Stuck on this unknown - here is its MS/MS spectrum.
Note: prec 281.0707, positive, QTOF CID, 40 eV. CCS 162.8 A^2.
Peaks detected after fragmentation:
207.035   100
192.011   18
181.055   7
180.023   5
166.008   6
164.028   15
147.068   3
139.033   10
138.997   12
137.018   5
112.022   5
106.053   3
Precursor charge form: [M+H]+. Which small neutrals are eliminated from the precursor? C3H6O2 (C3H6O2 (methyl acetate or propionic acid)) to 207.035. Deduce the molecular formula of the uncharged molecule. C11H12N4O3S. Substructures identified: carboxylic acid, amide, pyrazole, thiazole. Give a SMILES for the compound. CC(C(=O)O)C(=O)Nc1nc(-c2cnn(C)c2)cs1. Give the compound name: 2-methyl-2-{[4-(1-methyl-1H-pyrazol-4-yl)-1,3-thiazol-2-yl]carbamoyl}acetic acid.
